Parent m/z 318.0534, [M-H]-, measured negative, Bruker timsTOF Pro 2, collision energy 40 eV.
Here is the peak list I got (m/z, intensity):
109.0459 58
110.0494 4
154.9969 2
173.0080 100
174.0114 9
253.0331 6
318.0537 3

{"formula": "C12H12F3N3O2S", "smiles": "Cc1cc(F)ccc1S(=O)(=O)Nc1cnn(CC(F)F)c1"}
